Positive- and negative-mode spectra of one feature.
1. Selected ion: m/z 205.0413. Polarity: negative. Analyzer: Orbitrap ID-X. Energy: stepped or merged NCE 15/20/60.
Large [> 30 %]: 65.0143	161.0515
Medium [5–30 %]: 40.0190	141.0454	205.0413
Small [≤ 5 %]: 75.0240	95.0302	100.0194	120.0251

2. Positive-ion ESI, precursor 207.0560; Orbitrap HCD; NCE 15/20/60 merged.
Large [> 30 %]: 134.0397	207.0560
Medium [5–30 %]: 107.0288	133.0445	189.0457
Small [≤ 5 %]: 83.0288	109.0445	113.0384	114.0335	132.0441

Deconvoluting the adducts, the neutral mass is 206.0486 from 205.0413 as [M-H]-, 206.0487 from 207.0560 as [M+H]+.
FORMULA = C10H7FN2O2
FRAGMENTS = from the [M+H]+ precursor, 189.0457 C10H6FN2O+
SMILES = O=C(O)c1cc(-c2ccccc2F)n[nH]1
